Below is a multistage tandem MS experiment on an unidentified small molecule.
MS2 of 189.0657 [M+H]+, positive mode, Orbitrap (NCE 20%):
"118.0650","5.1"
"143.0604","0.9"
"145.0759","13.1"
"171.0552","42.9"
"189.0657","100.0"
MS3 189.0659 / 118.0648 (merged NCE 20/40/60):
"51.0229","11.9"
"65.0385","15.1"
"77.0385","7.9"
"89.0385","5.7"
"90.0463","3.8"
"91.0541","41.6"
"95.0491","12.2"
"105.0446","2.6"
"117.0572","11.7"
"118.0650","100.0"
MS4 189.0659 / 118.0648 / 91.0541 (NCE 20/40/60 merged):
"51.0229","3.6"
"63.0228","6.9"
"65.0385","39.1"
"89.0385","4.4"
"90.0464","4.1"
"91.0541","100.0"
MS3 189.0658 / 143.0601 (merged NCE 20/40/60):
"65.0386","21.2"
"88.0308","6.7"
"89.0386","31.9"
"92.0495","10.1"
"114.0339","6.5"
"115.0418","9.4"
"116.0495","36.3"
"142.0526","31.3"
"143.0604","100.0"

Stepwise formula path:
C10H9N2O2+, minus CH2O2 gives C9H7N2+
1. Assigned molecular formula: C10H8N2O2
2. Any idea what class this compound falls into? Organoheterocyclic compounds / Azoles
3. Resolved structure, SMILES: O=C(O)c1ccnn1-c1ccccc1
